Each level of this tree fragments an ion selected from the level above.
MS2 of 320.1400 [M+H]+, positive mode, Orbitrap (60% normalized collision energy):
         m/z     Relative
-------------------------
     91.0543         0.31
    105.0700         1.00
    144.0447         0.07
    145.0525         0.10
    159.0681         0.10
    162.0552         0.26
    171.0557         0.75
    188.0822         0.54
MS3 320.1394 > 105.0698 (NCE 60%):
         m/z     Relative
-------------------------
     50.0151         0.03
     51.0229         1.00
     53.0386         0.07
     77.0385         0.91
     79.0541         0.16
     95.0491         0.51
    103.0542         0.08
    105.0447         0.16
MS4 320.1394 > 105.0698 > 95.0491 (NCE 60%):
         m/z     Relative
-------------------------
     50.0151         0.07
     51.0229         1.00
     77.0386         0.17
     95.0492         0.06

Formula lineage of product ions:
C19H18N3O2+ -(C11H9N3O2)-> C8H9+
Chemical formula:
C19H17N3O2
Which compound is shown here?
N'-((8-Hydroxy-2-quinolinyl)methylene)-3-phenylpropanohydrazide
SMILES:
O=C(CCc1ccccc1)NN=Cc1ccc2cccc(O)c2n1
